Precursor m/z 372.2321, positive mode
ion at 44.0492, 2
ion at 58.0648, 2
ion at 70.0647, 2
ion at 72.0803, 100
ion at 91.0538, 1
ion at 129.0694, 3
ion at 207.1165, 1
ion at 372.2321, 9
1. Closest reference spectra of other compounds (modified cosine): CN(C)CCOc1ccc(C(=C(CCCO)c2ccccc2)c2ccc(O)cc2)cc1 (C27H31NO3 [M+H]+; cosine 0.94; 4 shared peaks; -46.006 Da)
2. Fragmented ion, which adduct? [M+H]+
3. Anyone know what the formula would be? C26H29NO
4. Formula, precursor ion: C26H30NO+
5. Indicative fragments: 58.0648 = dimethyliminium
6. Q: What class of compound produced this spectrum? Stilbenes
7. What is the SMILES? c1cccc(C(CC)=C(c2ccccc2)c2ccc(OCCN(C)C)cc2)c1
8. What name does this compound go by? tamoxifen
9. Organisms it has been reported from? Streptomyces nigra, Aspergillus sclerotiorum
10. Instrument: Orbitrap ID-X
11. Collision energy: NCE 30
